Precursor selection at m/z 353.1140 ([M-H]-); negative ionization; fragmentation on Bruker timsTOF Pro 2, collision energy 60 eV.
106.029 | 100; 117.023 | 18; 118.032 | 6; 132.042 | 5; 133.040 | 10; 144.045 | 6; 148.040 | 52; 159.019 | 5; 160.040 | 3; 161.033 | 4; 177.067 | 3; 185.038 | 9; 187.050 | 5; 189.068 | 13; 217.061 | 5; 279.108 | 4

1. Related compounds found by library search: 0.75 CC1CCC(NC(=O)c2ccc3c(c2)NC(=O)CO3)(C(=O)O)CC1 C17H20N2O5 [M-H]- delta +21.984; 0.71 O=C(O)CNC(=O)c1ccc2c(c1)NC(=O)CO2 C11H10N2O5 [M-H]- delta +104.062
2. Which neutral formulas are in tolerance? C19H18N2O5 (-0.8 ppm), C9H16F6N6O2 (-7.4 ppm), C10H23N6O4PS (-7.4 ppm), C13H24FN2O4PS (+9.7 ppm); 93 CHNOPSFCl formulas within 10 ppm
3. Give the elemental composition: C19H18N2O5
4. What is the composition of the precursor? C19H17N2O5-
5. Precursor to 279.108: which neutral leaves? CH2N2O2
6. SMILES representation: O=C(O)CN(CCc1ccccc1)C(=O)c1ccc2c(c1)NC(=O)CO2
